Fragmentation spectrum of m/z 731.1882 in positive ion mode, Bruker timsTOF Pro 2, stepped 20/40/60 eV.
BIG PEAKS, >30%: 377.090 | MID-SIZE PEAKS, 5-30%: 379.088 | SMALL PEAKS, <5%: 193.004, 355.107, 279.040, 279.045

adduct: [2M+Na]+
formula: C14H18N4O5S
smiles: CCN(C(=O)CSCC(=O)Nc1cc(C)on1)C1CC(=O)NC1=O
